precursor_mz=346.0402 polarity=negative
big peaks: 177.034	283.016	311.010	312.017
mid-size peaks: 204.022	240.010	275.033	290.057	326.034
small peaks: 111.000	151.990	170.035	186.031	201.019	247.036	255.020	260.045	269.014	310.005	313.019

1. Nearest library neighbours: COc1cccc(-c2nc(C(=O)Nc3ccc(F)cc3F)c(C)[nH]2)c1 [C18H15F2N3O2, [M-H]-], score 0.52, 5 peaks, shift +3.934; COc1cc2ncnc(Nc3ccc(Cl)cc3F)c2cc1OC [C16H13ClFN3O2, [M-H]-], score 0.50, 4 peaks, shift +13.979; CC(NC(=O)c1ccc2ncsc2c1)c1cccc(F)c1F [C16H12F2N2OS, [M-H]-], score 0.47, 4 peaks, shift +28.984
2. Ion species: [M-H]-
3. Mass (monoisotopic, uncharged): 347.0473
4. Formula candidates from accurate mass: C16H11ClFN3O3 (+0.5 ppm), C10H16Cl2F5NO2 (-1.0 ppm), C8H16Cl2FN7OS (-6.7 ppm); 104 CHNOPSFCl formulas within 10 ppm
5. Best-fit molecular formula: C16H11ClFN3O3
6. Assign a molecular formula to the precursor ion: C16H10ClFN3O3-
7. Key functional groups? amide; methoxy; benzene ring; pyrimidine; aryl fluoride; aryl chloride
8. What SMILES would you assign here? c1c(F)c(NC(=O)c2cc(Cl)ccc2OC)cc2c(=O)[nH]cnc12
9. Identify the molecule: 5-chloro-N-(7-fluoro-4-oxo-3,4-dihydroquinazolin-6-yl)-2-methoxybenzamide
10. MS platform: Bruker timsTOF Pro 2
11. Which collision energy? 40 eV
12. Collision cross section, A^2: 171.2
